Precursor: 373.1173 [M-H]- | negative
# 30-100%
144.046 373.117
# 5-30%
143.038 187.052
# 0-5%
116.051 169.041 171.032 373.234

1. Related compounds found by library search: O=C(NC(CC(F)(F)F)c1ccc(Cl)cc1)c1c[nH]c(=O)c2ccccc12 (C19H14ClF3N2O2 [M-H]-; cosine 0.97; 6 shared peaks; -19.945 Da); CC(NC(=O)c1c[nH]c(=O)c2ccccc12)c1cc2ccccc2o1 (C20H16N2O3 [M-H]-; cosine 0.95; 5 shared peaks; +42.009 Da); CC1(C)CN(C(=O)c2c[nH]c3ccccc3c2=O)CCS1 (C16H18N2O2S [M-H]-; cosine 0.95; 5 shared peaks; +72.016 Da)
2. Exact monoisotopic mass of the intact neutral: 374.1242
3. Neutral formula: C20H17F3N2O2
4. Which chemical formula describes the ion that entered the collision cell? C20H16F3N2O2-
5. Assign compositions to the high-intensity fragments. 187.052 C10H7N2O2-, 169.041 C10H5N2O-, 144.046 C9H6NO-, 143.038 C9H5NO-
6. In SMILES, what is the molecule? Cc1ccc(C(CC(F)(F)F)NC(=O)c2c[nH]c(=O)c3ccccc23)cc1
7. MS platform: Bruker timsTOF Pro 2
8. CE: 20/40/60 eV combined
9. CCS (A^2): 192.9
